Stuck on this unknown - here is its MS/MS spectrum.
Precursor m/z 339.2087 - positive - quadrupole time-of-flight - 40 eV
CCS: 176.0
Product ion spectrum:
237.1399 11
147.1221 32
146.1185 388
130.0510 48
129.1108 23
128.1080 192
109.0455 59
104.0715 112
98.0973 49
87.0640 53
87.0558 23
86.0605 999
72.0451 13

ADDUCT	[M+H]+
FORMULA	C18H27FN2O3
GROUPS	alcohol; urea; benzene ring; morpholine; aryl fluoride
SMILES	CC(O)CC1COCCN1C(=O)NCC(C)(C)c1cccc(F)c1
NAME	N-[2-(3-fluorophenyl)-2-methylpropyl]-3-(2-hydroxypropyl)morpholine-4-carboxamide
